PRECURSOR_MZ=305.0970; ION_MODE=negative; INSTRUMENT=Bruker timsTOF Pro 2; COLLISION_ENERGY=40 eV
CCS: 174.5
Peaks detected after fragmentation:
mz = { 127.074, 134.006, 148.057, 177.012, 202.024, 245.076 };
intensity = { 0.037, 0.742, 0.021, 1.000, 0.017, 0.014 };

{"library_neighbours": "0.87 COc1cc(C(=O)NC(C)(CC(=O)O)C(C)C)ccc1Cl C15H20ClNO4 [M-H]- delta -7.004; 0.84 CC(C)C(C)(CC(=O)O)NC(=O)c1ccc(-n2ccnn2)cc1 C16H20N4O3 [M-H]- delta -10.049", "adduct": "[M-H]-", "formula": "C15H18N2O3S", "fragments": "177.012 C8H5N2OS-, 134.006 C7H4NS-, 127.074 C7H11O2-", "smiles": "CC(C)C(C)(CC(=O)O)NC(=O)c1cnc2ccsc2c1"}
